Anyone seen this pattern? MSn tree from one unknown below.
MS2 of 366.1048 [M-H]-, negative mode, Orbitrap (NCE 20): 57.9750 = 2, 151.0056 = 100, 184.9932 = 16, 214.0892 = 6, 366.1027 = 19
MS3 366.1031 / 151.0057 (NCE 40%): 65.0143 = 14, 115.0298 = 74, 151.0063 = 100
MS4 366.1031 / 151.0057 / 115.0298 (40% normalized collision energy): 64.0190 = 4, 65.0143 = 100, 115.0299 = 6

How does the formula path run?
C17H21ClN3O2S-, minus C10H17NO2S gives C7H4ClN2-, minus ClH gives C7H3N2-
Q: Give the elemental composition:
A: C17H22ClN3O2S
Q: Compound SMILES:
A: c1cc(NC2=NC(=O)C(CC(=O)NCCCCCC)S2)ccc1Cl
